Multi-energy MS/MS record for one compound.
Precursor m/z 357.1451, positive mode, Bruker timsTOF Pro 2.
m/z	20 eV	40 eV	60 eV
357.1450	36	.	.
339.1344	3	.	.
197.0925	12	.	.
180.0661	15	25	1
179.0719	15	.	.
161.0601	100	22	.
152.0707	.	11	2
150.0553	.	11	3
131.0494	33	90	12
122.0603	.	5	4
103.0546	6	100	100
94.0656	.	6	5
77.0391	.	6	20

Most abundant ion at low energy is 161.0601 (C10H9O2+); at high energy it is 103.0546 (C8H7+).
{"adduct": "[M+H]+", "fragments": "197.0925 C9H13N2O3+; 180.0661 C9H10NO3+; 161.0601 C10H9O2+; 152.0707 C8H10NO2+; 150.0553 C8H8NO2+; 131.0494 C9H7O+; 103.0546 C8H7+; 77.0391 C6H5+", "formula": "C19H20N2O5", "smiles": "O=C(NC1(c2ccc3c(c2)OCO3)CC1)c1coc(C2CCOCC2)n1"}
